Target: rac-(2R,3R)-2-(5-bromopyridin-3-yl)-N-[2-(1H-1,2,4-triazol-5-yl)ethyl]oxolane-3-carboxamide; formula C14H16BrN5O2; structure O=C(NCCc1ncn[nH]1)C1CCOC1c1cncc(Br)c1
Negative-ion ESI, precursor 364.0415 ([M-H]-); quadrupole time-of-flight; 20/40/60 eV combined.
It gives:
m/z;intensità %
78.920;31
81.033;3
82.042;37
111.068;62
137.049;6
159.055;4
334.033;49
364.042;100
CCS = 178.5
